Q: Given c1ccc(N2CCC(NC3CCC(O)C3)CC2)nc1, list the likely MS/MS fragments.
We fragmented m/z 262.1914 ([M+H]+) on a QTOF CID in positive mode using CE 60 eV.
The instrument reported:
78.0337 100
80.0493 8
107.0607 98
116.0498 4
117.0563 3
118.0521 3
119.0606 5
131.0608 6
132.0673 6
133.0764 20
145.0768 6
146.0829 4
Ion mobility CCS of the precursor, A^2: 158.5
